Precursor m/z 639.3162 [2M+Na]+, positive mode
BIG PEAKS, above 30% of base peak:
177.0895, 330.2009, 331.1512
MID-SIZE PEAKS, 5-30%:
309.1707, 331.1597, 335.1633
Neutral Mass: 308.1637
Formula: C18H20N4O
Fragments: 331.1512 C18H20N4NaO+
Instrument: Bruker timsTOF Pro 2
Collision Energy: 40 eV
Ccs: 292.1
